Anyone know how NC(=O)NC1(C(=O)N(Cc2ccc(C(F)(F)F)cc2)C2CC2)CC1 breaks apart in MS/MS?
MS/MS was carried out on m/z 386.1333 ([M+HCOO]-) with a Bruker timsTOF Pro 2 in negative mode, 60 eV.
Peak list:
- 125.035 | 999 <C5H5N2O2->
- 101.041 | 89
- 82.030 | 224 <C4H4NO->
